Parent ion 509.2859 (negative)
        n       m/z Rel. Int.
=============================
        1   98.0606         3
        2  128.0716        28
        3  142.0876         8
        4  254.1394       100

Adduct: [2M-H]-
Formula: C13H21NO4
Fragments: 254.1394 C13H20NO4-; 142.0876 C7H12NO2-; 128.0716 C6H10NO2-; 98.0606 C5H8NO-
Groups: carboxylic acid, amide
Smiles: O=C(O)C(CNC(=O)C1CCCOC1)CC1CC1
Name: 2-(cyclopropylmethyl)-3-[(oxan-3-yl)formamido]propanoic acid
Instrument: Bruker timsTOF Pro 2
Collision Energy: stepped 20/40/60 eV
Ccs: 225.6
